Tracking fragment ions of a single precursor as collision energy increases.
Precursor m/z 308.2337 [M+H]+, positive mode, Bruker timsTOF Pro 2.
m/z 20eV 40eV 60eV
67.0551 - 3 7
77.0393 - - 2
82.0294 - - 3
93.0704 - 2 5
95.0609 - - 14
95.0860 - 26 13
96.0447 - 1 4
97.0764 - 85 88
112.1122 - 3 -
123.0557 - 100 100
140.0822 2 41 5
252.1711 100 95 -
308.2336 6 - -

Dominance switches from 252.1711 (C13H22N3O2+) to 123.0557 (C6H7N2O+) across the collision energy range.
Fragments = 252.1711 C13H22N3O2+, 140.0822 C6H10N3O+, 123.0557 C6H7N2O+, 97.0764 C5H9N2+, 95.0860 C7H11+, 95.0609 C5H7N2+
Formula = C17H29N3O2
Smiles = Cc1nn(C(C)(C)C)c(C)c1C(=O)NC1CCC(CO)CC1
